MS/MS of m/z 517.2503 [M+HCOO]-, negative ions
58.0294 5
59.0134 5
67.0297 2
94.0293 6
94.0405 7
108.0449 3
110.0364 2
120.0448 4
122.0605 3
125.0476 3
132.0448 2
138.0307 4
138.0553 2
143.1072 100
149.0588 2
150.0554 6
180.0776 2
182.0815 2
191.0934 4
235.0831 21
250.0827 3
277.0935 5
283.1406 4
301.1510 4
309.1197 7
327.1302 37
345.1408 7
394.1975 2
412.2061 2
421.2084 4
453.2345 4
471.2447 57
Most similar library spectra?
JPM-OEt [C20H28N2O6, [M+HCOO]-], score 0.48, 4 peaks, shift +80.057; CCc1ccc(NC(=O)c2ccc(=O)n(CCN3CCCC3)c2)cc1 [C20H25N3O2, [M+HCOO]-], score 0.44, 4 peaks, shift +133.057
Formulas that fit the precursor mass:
C24H41ClN2O3S (-1.2 ppm), C21H36N4O8 (-2.6 ppm), C27H34F2N2O3 (-3.5 ppm); 76 CHNOPSFCl formulas within 5 ppm
What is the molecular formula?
C21H36N4O8
Top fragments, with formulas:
471.2447 C21H35N4O8-; 345.1408 C13H21N4O7-; 235.0831 C10H11N4O3-; 143.1072 C8H15O2-; 94.0405 C4H4N3-
To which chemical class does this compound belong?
Fatty Acyls / Fatty acid esters
Annotation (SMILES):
CCCCCCCC(=O)OCC(O)C(OC)C1OC(C(=O)O)=CC(N=C(N)N)C1NC(C)=O
Can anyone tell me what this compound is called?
Laninamivir octanoate
Instrument:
Orbitrap ID-X
Energy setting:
stepped or merged NCE 15/20/60
